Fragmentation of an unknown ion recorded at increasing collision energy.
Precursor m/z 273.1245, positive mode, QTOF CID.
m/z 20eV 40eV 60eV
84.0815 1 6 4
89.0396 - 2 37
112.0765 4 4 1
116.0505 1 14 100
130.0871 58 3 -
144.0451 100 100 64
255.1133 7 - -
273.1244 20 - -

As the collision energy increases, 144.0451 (C9H6NO+) gives way to 116.0505 (C8H6N+) as the dominant ion.
Ionized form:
[M+H]+
Which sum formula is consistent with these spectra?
C15H16N2O3
Propose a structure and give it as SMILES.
O=C(O)C1CCCN(C(=O)c2c[nH]c3ccccc23)C1
Which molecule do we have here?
1-(1H-indole-3-carbonyl)piperidine-3-carboxylic acid
